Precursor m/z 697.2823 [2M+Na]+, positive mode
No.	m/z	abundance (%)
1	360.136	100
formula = C16H23N3O3S
instrument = Bruker timsTOF Pro 2
collision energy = stepped 20/40/60 eV
ccs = 254.9
